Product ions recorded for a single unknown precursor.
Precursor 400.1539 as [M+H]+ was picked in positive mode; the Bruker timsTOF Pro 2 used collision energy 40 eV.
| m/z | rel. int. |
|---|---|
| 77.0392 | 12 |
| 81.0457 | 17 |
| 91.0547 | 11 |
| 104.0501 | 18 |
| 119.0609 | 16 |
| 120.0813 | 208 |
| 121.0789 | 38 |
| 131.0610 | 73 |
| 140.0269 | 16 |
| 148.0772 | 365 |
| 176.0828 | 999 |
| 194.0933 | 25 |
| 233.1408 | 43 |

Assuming [M+H]+, subtracting the adduct gives 400.1539 - 1.0073 = 399.1466 Da for the neutral.
Formula: C20H22ClN5O2, +1.1 ppm, RDBE 12 (one of 118 candidates at 10 ppm).
Taking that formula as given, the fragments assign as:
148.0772 C9H10NO+, loss of C11H13ClN4O
131.0610 C8H7N2+, loss of C12H16ClN3O2
120.0813 C8H10N+, loss of C12H13ClN4O2
Verdict: N-[1-(2-chlorophenyl)-2-oxopyrrolidin-3-yl]-N-methyl-6-(pyrrolidin-1-yl)pyridazine-3-carboxamide, formula C20H22ClN5O2, SMILES CN(C(=O)c1ccc(N2CCCC2)nn1)C1CCN(c2ccccc2Cl)C1=O.
